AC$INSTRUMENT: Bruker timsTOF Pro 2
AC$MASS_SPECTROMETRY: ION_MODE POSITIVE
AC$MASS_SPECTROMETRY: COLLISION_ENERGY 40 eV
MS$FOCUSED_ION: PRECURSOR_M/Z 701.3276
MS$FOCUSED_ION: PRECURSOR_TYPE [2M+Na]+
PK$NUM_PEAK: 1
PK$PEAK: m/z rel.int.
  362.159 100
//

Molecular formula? C18H21N5O2
Which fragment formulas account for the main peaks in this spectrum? 362.159 C18H21N5NaO2+
